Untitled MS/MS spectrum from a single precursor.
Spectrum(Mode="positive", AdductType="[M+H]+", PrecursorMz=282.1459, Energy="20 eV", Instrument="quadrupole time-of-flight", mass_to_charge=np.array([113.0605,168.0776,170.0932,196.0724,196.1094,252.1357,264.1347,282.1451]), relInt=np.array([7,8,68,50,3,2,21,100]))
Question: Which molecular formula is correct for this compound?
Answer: C13H19N3O4
Question: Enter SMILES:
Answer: CC1OCCC1C(=O)N1CCC(c2n[nH]c(=O)o2)CC1
Question: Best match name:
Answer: 5-[1-(2-methyloxolane-3-carbonyl)piperidin-4-yl]-2,3-dihydro-1,3,4-oxadiazol-2-one
